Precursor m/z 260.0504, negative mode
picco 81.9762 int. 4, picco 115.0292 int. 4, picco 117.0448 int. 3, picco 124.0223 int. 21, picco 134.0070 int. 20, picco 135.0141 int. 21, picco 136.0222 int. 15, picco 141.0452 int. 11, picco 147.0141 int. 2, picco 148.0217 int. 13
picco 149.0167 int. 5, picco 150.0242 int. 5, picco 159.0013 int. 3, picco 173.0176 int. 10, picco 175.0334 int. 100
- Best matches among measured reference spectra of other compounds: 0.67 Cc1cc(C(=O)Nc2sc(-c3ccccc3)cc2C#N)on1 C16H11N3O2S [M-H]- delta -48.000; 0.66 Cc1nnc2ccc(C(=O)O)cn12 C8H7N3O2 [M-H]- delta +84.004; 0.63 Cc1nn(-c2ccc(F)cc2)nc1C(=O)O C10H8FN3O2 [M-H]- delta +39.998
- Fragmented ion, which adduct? [M-H]-
- Possible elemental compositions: C12H11N3O2S (+1.8 ppm), C11H13ClFNO3 (+3.4 ppm), C17H8FNO (-5.0 ppm); 32 CHNOPSFCl formulas within 10 ppm
- MolecularFormula: C12H11N3O2S
- Main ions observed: 175.0334 C9H7N2S-, 173.0176 C9H5N2S-, 150.0242 C7H6N2S-, 149.0167 C7H5N2S-, 136.0222 C7H6NS-, 135.0141 C7H5NS-, 134.0070 C7H4NS-, 124.0223 C6H6NS-
- Tentative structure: n1oc(C(=O)Nc2sc(C)c(C)c2C#N)cc1C
- Instrument: Bruker timsTOF Pro 2
- Energy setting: 40 eV
- CCS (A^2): 160.1
